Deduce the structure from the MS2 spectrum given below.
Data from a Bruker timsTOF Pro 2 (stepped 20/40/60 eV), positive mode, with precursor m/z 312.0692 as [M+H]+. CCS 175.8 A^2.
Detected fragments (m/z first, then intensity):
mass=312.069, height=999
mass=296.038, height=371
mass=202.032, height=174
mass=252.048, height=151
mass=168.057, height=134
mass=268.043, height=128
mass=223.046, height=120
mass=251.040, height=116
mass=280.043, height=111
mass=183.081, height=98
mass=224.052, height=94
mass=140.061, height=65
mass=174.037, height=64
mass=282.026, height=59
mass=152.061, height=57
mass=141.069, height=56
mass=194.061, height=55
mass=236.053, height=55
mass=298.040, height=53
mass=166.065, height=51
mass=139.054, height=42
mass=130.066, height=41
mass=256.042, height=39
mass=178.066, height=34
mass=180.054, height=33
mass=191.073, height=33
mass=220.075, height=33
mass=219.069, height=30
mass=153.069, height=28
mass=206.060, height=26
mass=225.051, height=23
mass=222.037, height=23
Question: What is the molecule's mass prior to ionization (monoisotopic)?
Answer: 311.0616
Question: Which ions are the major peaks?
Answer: 296.038 C16H10NO3S+, 268.043 C15H10NO2S+, 252.048 C15H10NOS+, 223.046 C14H9NS+, 168.057 C12H8O+
Question: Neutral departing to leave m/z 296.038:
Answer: CH4
Question: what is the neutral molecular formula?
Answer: C17H13NO3S
Question: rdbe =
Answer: 12
Question: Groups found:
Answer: carboxylic acid; methoxy; benzene ring; thiazole
Question: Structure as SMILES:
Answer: OC(=O)c1cnc(C=Cc2ccc(OC)c3ccccc23)s1
